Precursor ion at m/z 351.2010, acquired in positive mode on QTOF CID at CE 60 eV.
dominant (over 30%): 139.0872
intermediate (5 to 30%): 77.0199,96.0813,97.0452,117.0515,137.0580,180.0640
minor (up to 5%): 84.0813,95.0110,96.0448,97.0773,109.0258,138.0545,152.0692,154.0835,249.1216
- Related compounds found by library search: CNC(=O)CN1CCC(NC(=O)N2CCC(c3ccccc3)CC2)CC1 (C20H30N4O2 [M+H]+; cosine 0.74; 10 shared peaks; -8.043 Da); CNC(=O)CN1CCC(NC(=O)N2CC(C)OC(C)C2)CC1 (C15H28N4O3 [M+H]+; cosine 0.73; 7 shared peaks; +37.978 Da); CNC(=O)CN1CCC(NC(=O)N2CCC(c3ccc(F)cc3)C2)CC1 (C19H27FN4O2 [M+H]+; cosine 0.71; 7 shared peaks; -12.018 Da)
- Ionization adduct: [M+H]+
- Which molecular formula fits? C15H25F3N4O2
- Suggested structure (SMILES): CNC(=O)CN1CCC(NC(=O)N2CCCC(C(F)(F)F)C2)CC1
